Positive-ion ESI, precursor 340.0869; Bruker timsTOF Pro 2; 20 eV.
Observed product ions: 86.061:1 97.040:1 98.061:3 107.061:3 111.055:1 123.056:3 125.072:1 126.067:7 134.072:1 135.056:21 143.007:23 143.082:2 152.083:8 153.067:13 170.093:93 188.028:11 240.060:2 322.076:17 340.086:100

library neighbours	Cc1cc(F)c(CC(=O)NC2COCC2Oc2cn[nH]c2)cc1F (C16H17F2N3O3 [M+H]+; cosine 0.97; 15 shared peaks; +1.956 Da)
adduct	[M+H]+
formula	C15H15ClFN3O3
fragments	322.076 C15H14ClFN3O2+, 188.028 C8H8ClFNO+, 143.007 C7H5ClF+
name	2-(2-chloro-4-fluorophenyl)-N-[(3S,4S)-4-(1H-pyrazol-4-yloxy)oxolan-3-yl]acetamide
smiles	O=C(Cc1ccc(F)cc1Cl)NC1COCC1Oc1cn[nH]c1
